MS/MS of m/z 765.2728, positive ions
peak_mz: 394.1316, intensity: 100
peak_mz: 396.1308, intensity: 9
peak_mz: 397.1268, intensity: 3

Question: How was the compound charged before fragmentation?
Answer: [2M+Na]+
Question: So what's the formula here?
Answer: C18H21N5O2S
Question: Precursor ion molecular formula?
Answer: C36H42N10NaO4S2+
Question: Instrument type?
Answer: Bruker timsTOF Pro 2
Question: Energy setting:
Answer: stepped 20/40/60 eV
Question: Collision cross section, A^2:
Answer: 269.1
